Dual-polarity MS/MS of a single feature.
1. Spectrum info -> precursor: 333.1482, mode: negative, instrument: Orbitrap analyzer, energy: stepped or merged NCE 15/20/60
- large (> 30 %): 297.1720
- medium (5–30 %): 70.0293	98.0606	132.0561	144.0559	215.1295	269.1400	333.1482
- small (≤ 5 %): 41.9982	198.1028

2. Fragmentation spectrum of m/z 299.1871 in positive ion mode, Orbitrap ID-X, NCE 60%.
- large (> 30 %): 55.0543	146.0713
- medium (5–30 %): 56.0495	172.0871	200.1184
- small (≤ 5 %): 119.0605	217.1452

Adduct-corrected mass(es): 298.1788 from 333.1482 as [M+Cl]-; 298.1798 from 299.1871 as [M+H]+.
FORMULA: C17H22N4O
FRAGMENTS: from the [M+H]+ precursor, 200.1184 C12H14N3+, 172.0871 C10H10N3+, 146.0713 C8H8N3+, 56.0495 C3H6N+, 55.0543 C4H7+
SMILES: C1CCC1C(=O)NC1CCN(c2nc3ccccc3[nH]2)CC1
